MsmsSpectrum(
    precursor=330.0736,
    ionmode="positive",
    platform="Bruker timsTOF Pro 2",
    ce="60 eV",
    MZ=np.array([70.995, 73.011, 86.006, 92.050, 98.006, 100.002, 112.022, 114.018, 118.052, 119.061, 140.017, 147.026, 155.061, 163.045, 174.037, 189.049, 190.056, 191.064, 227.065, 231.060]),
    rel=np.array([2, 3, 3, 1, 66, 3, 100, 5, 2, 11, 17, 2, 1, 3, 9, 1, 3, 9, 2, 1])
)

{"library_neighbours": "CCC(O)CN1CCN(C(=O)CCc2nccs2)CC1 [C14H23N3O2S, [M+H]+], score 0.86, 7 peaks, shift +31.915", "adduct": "[M+H]+", "neutral_mass": "329.0657", "formula": "C16H15N3OS2", "rdbe": "11", "smiles": "N(C(=O)CCc1nccs1)c1ccc(-c2nc(C)cs2)cc1", "name": "N-[4-(4-methyl-1,3-thiazol-2-yl)phenyl]-3-(1,3-thiazol-2-yl)propanamide"}
